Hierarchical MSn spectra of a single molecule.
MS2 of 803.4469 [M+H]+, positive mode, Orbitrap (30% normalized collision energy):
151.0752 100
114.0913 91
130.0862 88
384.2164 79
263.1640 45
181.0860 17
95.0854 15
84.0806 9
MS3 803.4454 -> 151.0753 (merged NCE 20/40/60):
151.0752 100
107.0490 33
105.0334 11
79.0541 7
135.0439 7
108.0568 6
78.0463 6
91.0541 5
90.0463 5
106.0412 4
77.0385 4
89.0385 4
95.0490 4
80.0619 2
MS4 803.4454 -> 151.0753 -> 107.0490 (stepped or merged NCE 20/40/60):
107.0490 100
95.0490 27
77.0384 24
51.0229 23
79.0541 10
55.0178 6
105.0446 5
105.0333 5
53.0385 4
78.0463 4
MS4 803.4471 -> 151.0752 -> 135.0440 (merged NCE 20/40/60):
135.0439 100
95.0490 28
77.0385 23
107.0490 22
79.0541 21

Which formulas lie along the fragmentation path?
C46H63N2O10+ -(C37H52N2O8)-> C9H11O2+ -(C2H4O)-> C7H7O+
C46H63N2O10+ -(C37H52N2O8)-> C9H11O2+ -(CH4)-> C8H7O2+
- Based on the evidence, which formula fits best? C46H62N2O10
- Putative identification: SAFit2
- Which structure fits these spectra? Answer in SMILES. COc1ccc(CCC(OC(=O)C2CCCCN2C(=O)C(c2cc(OC)c(OC)c(OC)c2)C2CCCCC2)c2cccc(OCCN3CCOCC3)c2)cc1OC
